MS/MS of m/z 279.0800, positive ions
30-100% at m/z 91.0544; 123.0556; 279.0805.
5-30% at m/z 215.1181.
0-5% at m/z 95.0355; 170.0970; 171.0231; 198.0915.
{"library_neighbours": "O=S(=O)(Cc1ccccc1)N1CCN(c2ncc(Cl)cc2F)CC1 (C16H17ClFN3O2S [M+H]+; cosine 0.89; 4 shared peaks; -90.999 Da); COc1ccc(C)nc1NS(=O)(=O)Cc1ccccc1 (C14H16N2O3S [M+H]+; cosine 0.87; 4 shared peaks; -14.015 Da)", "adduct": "[M+H]+", "neutral_mass": "278.0725", "candidate_formulas": "C13H14N2O3S (+0.8 ppm), C8H17F3N2OS2 (-2.6 ppm), C11H11FN6S (-8.2 ppm); 42 CHNOPSFCl formulas within 10 ppm", "formula": "C13H14N2O3S", "smiles": "O=S(=O)(Cc1ccccc1)NCc1ccnc(O)c1", "instrument": "Bruker timsTOF Pro 2", "collision_energy": "20 eV", "ccs": "158.8"}
